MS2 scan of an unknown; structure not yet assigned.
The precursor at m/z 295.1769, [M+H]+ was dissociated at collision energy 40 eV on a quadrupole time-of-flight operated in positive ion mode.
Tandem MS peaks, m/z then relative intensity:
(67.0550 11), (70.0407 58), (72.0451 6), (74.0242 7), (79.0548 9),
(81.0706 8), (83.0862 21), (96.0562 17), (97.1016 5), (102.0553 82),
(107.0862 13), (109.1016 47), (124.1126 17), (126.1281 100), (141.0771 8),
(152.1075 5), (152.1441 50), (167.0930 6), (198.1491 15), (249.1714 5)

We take [M+H]+, so the intact neutral weighs 295.1769 - 1.0073 = 294.1696 Da.
Mass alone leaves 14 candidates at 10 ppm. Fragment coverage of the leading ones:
C14H22N4O3 +1.5 ppm, 83%
C11H23FN4O4 -2.4 ppm, 72%
C12H27N2O4P -4.1 ppm, 74%
C8H23N8O2P +5.0 ppm, 72%
C14H22N4O3 explains the most fragment signal, so it is taken as the formula (+1.5 ppm, 6 rings plus double bonds).
Assign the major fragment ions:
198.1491 C11H20NO2+, loss of C3H3N3O
152.1441 C10H18N+, loss of C4H5N3O3
126.1281 C8H16N+, loss of C6H7N3O3
124.1126 C8H14N+, loss of C6H9N3O3
109.1016 C8H13+, loss of C6H10N4O3
102.0553 C4H8NO2+, loss of C10H15N3O
96.0562 C4H6N3+, loss of C10H17NO3
83.0862 C6H11+, loss of C8H12N4O3
70.0407 C2H4N3+, loss of C12H19NO3
Annotation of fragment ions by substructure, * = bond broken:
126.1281 *NC(*)CC1CCCCC1
124.1126 *NC(*)CC1CCCCC1
109.1016 *C(*)CC1CCCCC1
96.0562 *C(C)n1cncn1
Pretty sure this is CC(C(=O)NC(CC1CCCCC1)C(=O)O)n1cncn1 - formula checks out as C14H22N4O3.
